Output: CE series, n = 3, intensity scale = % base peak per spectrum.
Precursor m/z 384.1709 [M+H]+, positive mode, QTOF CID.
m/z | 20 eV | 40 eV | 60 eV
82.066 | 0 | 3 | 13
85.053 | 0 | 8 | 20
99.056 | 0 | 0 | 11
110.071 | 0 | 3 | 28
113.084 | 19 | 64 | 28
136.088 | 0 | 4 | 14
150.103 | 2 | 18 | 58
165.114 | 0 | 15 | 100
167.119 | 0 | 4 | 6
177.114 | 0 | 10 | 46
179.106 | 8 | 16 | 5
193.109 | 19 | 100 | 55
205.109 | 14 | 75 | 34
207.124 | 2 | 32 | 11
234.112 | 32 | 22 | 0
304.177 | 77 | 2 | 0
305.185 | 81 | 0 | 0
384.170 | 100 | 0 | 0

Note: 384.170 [C16H26N5O4S+] is the top peak at low CE, replaced by 165.114 [C8H13N4+] once the energy is high.
Predicted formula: C16H25N5O4S
Connectivity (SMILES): Cn1nccc1N1CCCC(N(CC(=O)N2CCCC2)S(C)(=O)=O)C1=O
